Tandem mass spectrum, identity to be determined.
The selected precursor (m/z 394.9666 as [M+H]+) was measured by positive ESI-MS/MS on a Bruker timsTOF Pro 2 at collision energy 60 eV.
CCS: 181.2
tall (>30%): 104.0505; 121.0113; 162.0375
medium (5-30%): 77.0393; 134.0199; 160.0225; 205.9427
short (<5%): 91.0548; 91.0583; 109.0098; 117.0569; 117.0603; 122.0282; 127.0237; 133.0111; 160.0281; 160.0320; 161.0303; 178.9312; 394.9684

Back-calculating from [M+H]+, 394.9666 - 1.0073 yields a neutral mass of 393.9593 Da.
Elemental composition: C16H9BrF2N2OS, +1.6 ppm, RDBE 12.
Interpretation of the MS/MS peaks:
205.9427 C6H3BrF2N+, loss of C10H7NOS
162.0375 C9H8NS+, loss of C7H2BrF2NO
Give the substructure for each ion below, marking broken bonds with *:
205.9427 *Nc1c(F)cc(Br)cc1F
162.0375 *c1cnc(-c2ccccc2)s1
Compound: O=C(Nc1c(F)cc(Br)cc1F)c1cnc(-c2ccccc2)s1; Formula: C16H9BrF2N2OS
